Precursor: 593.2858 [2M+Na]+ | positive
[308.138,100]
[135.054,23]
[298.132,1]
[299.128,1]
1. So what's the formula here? C16H19N3O2
2. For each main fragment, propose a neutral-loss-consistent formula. 308.138 C16H19N3NaO2+, 135.054 C5H8N2NaO+
3. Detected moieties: urea; benzene ring
4. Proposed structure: Cc1nc(NC(=O)NC2(c3ccccc3)CCC2)oc1C
5. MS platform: Bruker timsTOF Pro 2
6. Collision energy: 20/40/60 eV combined
7. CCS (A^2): 249.5
